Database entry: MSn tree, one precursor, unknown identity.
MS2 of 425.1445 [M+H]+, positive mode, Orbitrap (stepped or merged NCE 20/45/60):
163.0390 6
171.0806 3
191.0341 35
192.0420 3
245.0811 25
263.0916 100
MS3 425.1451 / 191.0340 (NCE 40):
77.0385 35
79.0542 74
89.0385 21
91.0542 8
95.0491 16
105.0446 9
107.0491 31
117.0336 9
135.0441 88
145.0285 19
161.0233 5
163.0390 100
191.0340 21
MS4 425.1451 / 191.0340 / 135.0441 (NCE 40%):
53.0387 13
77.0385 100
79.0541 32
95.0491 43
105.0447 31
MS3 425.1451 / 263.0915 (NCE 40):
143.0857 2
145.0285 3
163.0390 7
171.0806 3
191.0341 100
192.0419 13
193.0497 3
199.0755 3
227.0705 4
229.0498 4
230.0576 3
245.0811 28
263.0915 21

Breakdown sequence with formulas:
C20H25O10+, minus C10H18O6 gives C10H7O4+, minus C2O2 gives C8H7O2+
C20H25O10+, minus C6H10O5 gives C14H15O5+
{"formula": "C20H24O10", "class": "Coumarin glycosides", "name": "Rutarin", "smiles": "C1(CO)OC(Oc2c3c(cc4ccc(=O)oc24)CC(C(C)(C)O)O3)C(O)C(O)C1O", "reported_from": "Atalantia racemosa"}
